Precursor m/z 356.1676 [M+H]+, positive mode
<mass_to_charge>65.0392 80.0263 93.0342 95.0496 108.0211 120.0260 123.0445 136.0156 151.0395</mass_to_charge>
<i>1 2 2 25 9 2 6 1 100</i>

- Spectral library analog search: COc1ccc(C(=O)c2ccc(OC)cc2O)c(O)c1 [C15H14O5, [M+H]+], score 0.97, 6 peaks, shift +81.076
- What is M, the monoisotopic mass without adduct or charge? 355.1595
- Formulas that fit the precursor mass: C11H23F2N7O2S (+0.3 ppm), C18H23F2NO4 (+2.3 ppm), C13H24ClF2N5O2 (+4.7 ppm), C9H22F5N7S (+7.2 ppm), C13H22ClN9O (-9.2 ppm); 54 CHNOPSFCl formulas within 10 ppm
- Based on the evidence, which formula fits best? C18H23F2NO4
- Putative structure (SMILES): c1c(OC)ccc(C(=O)N2CCOCC(F)(F)C2)c1OC1CCCC1
- Instrument: Bruker timsTOF Pro 2
- Collision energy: 60 eV
- Collision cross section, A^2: 259.2
